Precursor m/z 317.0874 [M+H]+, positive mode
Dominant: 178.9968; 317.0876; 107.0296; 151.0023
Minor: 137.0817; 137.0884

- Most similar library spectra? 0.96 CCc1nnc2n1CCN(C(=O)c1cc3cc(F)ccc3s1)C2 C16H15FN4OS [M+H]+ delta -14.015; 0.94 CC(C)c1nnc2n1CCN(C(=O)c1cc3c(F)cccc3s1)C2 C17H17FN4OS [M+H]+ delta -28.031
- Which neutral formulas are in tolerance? C12H14F2N4O2S (-1.4 ppm), C15H13FN4OS (+2.3 ppm), C15H8N8O (-6.3 ppm), C10H8N10O3 (+6.5 ppm), C8H14F2N4O7 (-9.3 ppm); 66 CHNOPSFCl formulas within 10 ppm
- Empirical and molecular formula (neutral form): C15H13FN4OS
- What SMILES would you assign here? Cc1nnc2n1CCN(C(=O)c1cc3cc(F)ccc3s1)C2
- Which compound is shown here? 7-(5-fluoro-1-benzothiophene-2-carbonyl)-3-methyl-5H,6H,7H,8H-[1,2,4]triazolo[4,3-a]pyrazine
- MS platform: Bruker timsTOF Pro 2
- Collision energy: stepped 20/40/60 eV
- Collision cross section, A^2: 240.0
